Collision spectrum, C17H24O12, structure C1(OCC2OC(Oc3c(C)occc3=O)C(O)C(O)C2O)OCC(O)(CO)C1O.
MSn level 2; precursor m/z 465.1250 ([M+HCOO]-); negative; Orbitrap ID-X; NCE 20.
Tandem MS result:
# big peaks, over 30%
293.086
# mid-size peaks, 5 to 30%
233.066 191.056 149.045 125.024 89.024
# small peaks, up to 5%
419.118 131.035 101.024 99.008 71.014 59.014
